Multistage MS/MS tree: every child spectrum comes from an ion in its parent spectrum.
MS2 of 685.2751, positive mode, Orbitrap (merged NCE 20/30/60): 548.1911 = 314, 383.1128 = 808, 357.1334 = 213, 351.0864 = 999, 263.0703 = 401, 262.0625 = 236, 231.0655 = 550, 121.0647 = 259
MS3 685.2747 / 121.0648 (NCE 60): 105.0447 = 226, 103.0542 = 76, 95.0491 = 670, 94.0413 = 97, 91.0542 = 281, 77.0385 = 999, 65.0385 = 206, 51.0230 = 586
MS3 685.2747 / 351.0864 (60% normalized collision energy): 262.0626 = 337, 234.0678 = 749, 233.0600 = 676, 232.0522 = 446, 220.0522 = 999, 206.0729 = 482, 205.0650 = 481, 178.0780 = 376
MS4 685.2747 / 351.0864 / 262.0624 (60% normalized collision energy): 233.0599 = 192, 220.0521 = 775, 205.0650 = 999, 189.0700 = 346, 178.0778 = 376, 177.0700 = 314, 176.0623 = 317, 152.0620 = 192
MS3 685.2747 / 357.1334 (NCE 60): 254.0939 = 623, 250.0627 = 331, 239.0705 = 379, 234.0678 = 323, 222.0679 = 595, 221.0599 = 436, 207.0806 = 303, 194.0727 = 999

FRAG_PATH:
C38H41N2O10+, minus C30H32N2O9 gives C8H9O+
C38H41N2O10+, minus C18H26N2O4 gives C20H15O6+, minus C3H5O3 gives C17H10O3+
C38H41N2O10+, minus C18H20N2O4 gives C20H21O6+
Adduct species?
[M+H]+
Chemical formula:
C38H40N2O10
Compound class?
Aryltetralin lignans
How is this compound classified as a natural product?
Shikimates and Phenylpropanoids; Lignans
What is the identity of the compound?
C38H40N2O10
Connectivity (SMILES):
c1(C2c3c(cc(OC)c(O)c3OC)C=C(C(=O)NCCc3ccc(O)cc3)C2C(=O)NCCc2ccc(O)cc2)cc(OC)c(O)c(OC)c1
